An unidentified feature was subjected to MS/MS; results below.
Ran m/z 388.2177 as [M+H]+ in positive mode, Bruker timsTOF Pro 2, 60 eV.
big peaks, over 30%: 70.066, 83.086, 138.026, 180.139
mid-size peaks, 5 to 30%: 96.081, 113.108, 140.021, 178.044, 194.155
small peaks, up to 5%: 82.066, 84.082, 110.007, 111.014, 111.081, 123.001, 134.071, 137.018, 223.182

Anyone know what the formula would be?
C20H29N5OS
SMILES:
n1cc(-c2csc(CN3CCC(NC(=O)C4CCCCC4)CC3)n2)cn1C
